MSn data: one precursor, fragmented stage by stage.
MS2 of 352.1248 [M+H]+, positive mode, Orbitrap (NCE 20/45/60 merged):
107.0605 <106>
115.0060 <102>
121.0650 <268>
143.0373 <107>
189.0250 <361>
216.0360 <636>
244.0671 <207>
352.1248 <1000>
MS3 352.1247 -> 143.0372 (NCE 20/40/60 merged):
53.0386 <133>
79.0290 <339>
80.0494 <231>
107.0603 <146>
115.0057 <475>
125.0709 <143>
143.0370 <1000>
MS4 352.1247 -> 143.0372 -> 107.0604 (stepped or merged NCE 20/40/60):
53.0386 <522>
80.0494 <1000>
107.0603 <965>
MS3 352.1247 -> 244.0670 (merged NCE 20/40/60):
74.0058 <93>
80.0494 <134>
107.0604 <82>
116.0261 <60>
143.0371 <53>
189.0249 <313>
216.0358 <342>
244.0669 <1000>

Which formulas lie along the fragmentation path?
C17H23ClN3OS+ -(C7H8O)-> C10H15ClN3S+
formula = C17H22ClN3OS
smiles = c1(SC)nc(Cl)c(Cc2ccc(OC)cc2)c(N(CC)CC)n1
